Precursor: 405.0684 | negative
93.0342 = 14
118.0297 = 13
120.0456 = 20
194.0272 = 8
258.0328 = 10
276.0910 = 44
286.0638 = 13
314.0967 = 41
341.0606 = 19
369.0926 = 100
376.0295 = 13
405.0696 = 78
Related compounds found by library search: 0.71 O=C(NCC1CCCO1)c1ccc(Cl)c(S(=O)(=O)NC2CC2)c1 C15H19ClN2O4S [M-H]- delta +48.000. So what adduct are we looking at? [M-H]-. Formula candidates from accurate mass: C10H12F6N8OS (-0.5 ppm), C19H19ClN2O4S (+0.7 ppm), C26H9F3N2 (+9.6 ppm); 243 CHNOPSFCl formulas within 10 ppm. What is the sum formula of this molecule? C19H19ClN2O4S. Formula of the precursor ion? C19H18ClN2O4S-. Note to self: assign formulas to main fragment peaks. 376.0295 C17H13ClN2O4S-; 369.0926 C19H17N2O4S-; 341.0606 C17H13N2O4S-; 286.0638 C16H13ClNO2-; 258.0328 C14H9ClNO2-; 120.0456 C7H6NO-; 118.0297 C7H4NO-; 93.0342 C6H5O-. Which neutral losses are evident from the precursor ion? ClH (hydrogen chloride) to 369.0926. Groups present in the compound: amide, sulfonamide, benzene ring, aryl chloride. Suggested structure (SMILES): O=C(NC1CCOc2ccccc21)c1ccc(Cl)c(S(=O)(=O)NC2CC2)c1. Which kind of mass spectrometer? Bruker timsTOF Pro 2. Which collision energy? 20/40/60 eV combined. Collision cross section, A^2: 196.8.
